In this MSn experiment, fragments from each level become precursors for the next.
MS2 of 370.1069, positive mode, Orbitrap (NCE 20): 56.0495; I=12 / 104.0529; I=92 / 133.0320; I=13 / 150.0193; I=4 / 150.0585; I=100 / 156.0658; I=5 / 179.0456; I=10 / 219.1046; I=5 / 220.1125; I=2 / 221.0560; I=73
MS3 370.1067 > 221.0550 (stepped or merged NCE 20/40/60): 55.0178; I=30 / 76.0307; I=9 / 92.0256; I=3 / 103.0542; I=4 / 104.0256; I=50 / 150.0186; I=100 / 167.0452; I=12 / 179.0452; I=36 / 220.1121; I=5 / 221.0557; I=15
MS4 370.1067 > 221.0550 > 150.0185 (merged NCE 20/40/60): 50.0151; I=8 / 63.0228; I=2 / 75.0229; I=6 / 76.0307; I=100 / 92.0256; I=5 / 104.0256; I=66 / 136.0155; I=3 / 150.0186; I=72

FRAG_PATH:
C15H20N3O6S+ -(C5H11NO2S)-> C10H9N2O4+ -(C3H5NO)-> C7H4NO3+
adduct: [M+H]+
formula: C15H19N3O6S
smiles: CSCCC(NC(=O)CCNC(=O)c1ccc([N+](=O)[O-])cc1)C(=O)O
